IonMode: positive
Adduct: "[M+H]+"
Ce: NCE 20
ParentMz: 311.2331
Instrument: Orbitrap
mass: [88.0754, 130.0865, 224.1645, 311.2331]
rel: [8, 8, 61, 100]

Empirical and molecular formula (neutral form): C17H30N2O3. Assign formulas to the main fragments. 224.1645 C13H22NO2+; 130.0865 C6H12NO2+; 88.0754 C4H10NO+. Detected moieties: amide, tertiary amine, morpholine. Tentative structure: O=C(NCC1(N2CCOCC2)CCCCC1)C1CCCOC1.
